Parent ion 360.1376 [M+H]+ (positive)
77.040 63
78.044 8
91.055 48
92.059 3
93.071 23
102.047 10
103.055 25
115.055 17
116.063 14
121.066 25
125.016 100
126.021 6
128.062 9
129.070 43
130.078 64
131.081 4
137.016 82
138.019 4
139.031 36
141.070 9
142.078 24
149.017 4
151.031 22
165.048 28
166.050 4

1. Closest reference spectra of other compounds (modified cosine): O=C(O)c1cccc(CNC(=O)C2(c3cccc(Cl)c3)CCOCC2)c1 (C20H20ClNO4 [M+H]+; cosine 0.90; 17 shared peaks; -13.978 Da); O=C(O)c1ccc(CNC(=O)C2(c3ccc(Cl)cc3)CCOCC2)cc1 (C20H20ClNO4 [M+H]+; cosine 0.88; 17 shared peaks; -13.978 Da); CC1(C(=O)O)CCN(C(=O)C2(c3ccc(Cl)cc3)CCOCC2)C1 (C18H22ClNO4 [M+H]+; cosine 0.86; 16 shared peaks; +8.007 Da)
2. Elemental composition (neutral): C20H22ClNO3
3. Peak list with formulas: 165.048 C10H10Cl+, 139.031 C8H8Cl+, 137.016 C8H6Cl+, 130.078 C10H10+, 129.070 C10H9+, 125.016 C7H6Cl+, 91.055 C7H7+, 77.040 C6H5+
4. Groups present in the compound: amide, benzene ring, furan, aryl chloride
5. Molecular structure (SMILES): C(=O)(N1CCCc2occc2C1)C1(c2ccc(Cl)cc2)CCOCC1
6. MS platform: Bruker timsTOF Pro 2
7. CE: 60 eV
